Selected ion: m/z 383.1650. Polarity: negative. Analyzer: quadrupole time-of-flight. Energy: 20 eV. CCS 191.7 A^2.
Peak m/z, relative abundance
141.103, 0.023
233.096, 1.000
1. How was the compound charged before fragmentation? [M+HCOO]-
2. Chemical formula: C17H26N2O3S
3. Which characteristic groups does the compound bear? sulfone; urea; benzene ring; piperidine
4. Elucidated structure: CC1CCN(C(=O)NCCS(=O)(=O)CCc2ccccc2)CC1
5. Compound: 4-methyl-N-[2-(2-phenylethanesulfonyl)ethyl]piperidine-1-carboxamide
